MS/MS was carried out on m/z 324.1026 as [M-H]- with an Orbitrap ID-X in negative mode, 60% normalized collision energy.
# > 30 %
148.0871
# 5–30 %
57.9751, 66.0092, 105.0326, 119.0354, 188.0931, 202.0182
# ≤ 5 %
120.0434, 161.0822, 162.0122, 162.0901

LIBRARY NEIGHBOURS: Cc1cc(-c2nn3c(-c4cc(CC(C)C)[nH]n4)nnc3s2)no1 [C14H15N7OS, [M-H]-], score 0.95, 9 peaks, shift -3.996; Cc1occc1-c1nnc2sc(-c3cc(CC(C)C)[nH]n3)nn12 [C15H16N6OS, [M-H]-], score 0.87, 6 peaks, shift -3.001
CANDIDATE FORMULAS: C14H17ClFN5O (-2.1 ppm), C11H20FN3O5S (-2.7 ppm), C15H15N7S (-3.3 ppm), C9H14F3N7O3 (-3.5 ppm), C9H19F4N3O3S (+4.8 ppm); 30 CHNOPSFCl formulas within 5 ppm
FORMULA: C15H15N7S
PRECURSOR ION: C15H14N7S-
FRAGMENTS: 202.0182 C8H4N5S-
SMILES: CC(C)Cc1cc(-c2nnc3sc(-c4ccncc4)nn23)n[nH]1
